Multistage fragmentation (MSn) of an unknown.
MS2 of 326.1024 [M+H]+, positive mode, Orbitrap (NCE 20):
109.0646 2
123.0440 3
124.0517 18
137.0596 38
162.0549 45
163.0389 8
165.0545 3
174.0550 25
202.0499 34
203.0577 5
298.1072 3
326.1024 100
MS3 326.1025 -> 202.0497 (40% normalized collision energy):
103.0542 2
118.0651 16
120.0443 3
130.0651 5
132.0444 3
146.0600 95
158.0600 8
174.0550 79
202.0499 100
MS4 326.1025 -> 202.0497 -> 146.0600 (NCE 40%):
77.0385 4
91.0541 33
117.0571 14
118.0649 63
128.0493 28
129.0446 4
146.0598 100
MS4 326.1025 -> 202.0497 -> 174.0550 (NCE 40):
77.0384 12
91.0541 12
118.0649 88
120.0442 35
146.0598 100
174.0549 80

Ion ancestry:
C18H16NO5+ -(C7H8O2)-> C11H8NO3+ -(C2O2)-> C9H8NO+
C18H16NO5+ -(C7H8O2)-> C11H8NO3+ -(CO)-> C10H8NO2+
FORMULA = C18H15NO5
SMILES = COc1ccc(OCC(=O)Nc2cc(=O)oc3ccccc23)cc1
